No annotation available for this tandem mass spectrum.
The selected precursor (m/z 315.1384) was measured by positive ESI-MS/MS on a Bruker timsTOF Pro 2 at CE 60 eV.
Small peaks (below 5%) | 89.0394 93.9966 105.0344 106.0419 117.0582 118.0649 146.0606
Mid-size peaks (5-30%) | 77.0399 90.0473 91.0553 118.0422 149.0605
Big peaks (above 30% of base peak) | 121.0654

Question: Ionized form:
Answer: [M+H]+
Question: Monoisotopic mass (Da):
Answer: 314.1300
Question: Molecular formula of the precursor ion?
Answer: C14H23N2O4S+
Question: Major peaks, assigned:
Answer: 149.0605 C9H9O2+, 121.0654 C8H9O+, 91.0553 C7H7+, 90.0473 C7H6+, 77.0399 C6H5+
Question: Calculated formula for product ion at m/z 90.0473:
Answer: C7H6+
Question: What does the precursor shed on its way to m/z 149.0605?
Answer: C5H14N2O2S
Question: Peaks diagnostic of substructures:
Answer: 91.0553 = benzyl/tropylium, 77.0399 = phenyl
Question: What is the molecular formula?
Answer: C14H22N2O4S
Question: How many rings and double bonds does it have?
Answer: 5
Question: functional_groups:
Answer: ester, methoxy, sulfonamide, benzene ring
Question: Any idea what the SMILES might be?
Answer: COC(=O)c1ccc(CN(C)S(=O)(=O)N(C)C(C)C)cc1
